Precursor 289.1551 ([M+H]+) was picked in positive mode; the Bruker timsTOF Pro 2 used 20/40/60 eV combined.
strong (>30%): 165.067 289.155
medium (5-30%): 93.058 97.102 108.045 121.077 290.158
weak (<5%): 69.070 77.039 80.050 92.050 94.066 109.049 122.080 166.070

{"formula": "C16H20N2O3", "groups": "amide, benzene ring", "name": "N-(3-methyl-2-oxo-2,3-dihydro-1,3-benzoxazol-6-yl)cycloheptanecarboxamide", "smiles": "Cn1c(=O)oc2cc(NC(=O)C3CCCCCC3)ccc21"}
